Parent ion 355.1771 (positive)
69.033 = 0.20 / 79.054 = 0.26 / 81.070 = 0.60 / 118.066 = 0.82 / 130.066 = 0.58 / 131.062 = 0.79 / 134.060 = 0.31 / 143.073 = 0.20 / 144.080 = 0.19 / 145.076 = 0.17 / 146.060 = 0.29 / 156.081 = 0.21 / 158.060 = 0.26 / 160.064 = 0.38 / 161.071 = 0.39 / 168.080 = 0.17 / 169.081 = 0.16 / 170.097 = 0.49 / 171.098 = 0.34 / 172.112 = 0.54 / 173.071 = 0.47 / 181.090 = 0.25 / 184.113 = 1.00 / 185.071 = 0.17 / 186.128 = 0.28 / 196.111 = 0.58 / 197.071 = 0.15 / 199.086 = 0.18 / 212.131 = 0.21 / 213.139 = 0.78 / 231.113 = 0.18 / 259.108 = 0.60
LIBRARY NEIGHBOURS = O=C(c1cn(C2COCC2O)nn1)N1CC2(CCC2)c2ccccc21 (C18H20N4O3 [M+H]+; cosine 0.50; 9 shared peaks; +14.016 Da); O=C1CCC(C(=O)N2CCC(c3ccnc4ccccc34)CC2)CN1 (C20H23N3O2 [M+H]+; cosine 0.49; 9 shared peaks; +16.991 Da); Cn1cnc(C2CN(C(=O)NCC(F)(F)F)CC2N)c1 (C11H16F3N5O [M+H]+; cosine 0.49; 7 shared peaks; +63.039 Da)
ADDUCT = [M+H]+
NEUTRAL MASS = 354.1692
FORMULA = C19H22N4O3
SMILES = O=C(c1cn(C2COCC2O)nn1)N1CC2(CCCC2)c2ccccc21
NAME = (3S,4R)-4-[4-({1',2'-dihydrospiro[cyclopentane-1,3'-indol]-1'-yl}carbonyl)-1H-1,2,3-triazol-1-yl]oxolan-3-ol
INSTRUMENT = Bruker timsTOF Pro 2
COLLISION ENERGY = 40 eV
CCS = 185.1
